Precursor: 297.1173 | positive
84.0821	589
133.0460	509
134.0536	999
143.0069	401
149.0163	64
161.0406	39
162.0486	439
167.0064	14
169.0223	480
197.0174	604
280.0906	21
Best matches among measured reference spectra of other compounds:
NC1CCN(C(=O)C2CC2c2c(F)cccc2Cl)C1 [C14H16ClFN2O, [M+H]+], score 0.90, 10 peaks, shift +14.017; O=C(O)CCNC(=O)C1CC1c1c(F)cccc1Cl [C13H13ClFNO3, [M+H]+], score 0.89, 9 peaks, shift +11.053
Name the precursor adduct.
[M+H]+
Neutral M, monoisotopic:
296.1092
Possible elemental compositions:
C16H16N4S (+1.5 ppm), C15H18ClFN2O (+2.9 ppm), C12H16N4O5 (-6.9 ppm), C10H21ClN4O2S (+8.9 ppm), C12H18F2O6 (+9.7 ppm); 34 CHNOPSFCl formulas within 10 ppm
Formula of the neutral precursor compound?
C15H18ClFN2O
Which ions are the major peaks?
197.0174 C10H7ClFO+, 169.0223 C9H7ClF+, 161.0406 C10H6FO+, 143.0069 C7H5ClF+, 134.0536 C9H7F+, 133.0460 C9H6F+, 84.0821 C5H10N+
Best-matching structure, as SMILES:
NC1CCCN(C(=O)C2CC2c2c(F)cccc2Cl)C1
Instrument:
Bruker timsTOF Pro 2
CE:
40 eV
Collision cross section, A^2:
169.7
